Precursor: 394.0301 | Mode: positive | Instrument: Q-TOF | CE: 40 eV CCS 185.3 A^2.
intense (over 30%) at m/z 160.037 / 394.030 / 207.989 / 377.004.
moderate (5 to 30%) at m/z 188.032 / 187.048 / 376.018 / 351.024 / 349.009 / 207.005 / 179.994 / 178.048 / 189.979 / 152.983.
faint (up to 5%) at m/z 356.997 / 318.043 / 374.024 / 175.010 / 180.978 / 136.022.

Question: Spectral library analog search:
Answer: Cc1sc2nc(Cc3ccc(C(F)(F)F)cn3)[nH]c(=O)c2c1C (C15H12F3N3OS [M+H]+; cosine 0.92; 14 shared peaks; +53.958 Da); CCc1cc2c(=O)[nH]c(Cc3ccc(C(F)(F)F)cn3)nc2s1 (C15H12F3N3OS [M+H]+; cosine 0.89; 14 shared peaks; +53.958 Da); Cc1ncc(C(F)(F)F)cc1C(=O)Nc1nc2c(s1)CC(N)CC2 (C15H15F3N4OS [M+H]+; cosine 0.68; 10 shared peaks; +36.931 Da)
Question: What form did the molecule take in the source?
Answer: [M+H]+
Question: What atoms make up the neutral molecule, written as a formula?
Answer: C17H10F3N3OS2
Question: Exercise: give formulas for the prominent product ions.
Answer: 377.004 C17H8F3N2OS2+, 376.018 C17H9F3N3S2+, 374.024 C17H10F2N3OS2+, 356.997 C17H7F2N2OS2+
Question: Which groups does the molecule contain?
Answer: pyridine, thiophene, pyrimidine, trifluoromethyl
Question: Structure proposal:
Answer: O=c1[nH]c(Cc2ccc(C(F)(F)F)cn2)nc2scc(-c3cccs3)c12
Question: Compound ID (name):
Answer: 5-(thiophen-2-yl)-2-{[5-(trifluoromethyl)pyridin-2-yl]methyl}-3H,4H-thieno[2,3-d]pyrimidin-4-one
